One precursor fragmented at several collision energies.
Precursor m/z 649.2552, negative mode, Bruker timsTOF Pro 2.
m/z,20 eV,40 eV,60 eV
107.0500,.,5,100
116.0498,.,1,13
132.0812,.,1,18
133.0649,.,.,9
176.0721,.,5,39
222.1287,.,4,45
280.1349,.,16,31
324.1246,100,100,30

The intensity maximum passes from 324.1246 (C19H18NO4-) at low energy to 107.0500 (C7H7O-) at high energy.
Name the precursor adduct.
[2M-H]-
Base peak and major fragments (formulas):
324.1246 C19H18NO4-, 280.1349 C18H18NO2-, 222.1287 C16H16N-, 176.0721 C10H10NO2-, 132.0812 C9H10N-, 116.0498 C8H6N-, 107.0500 C7H7O-
Provide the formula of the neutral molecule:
C19H19NO4
What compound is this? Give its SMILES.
Cc1cccc(OCC(=O)N2CC(CC(=O)O)c3ccccc32)c1
